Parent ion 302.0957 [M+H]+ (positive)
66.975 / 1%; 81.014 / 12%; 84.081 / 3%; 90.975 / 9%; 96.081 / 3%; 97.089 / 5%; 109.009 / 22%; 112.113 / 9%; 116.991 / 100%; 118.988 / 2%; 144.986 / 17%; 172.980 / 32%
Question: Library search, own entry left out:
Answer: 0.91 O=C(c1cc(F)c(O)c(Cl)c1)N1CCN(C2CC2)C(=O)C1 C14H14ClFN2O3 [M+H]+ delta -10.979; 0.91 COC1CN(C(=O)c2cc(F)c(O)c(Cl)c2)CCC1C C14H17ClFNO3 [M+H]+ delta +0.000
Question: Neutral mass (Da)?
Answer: 301.0881
Question: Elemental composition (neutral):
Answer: C14H17ClFNO3
Question: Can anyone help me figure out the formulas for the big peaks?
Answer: 172.980 C7H3ClFO2+; 116.991 C5H3ClF+; 109.009 C6H2FO+
Question: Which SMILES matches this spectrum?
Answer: CC(C)(O)C1CCCN1C(=O)c1cc(F)c(O)c(Cl)c1
Question: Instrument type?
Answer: Bruker timsTOF Pro 2
Question: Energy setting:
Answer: 60 eV
Question: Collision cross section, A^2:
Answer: 166.6
